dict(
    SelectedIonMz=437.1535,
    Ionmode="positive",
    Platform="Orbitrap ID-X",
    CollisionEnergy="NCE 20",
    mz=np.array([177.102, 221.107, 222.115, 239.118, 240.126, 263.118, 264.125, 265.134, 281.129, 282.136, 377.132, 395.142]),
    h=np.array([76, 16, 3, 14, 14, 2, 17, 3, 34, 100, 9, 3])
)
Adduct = [M+H]+
Neutral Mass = 436.1457
Precursor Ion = C24H25N2O4S+
Fragments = 282.136 C17H18N2O2+, 281.129 C17H17N2O2+, 239.118 C15H15N2O+, 221.107 C15H13N2+, 177.102 C10H13N2O+
Formula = C24H24N2O4S
Rdbe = 14
Groups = amide; ketone; aniline nitrogen; sulfonamide; benzene ring
Smiles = CC(=O)Nc1ccc(C)cc1N(CC(=O)c1ccccc1)S(=O)(=O)c1ccc(C)cc1
